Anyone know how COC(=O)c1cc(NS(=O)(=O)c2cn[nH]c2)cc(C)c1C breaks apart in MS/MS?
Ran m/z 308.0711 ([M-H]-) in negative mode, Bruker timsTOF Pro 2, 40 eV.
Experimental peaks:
Peak m/z	rel_int
66.022	10
67.029	27
82.016	23
102.973	3
129.984	100
144.044	3
177.080	7
249.060	2
CCS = 172.7
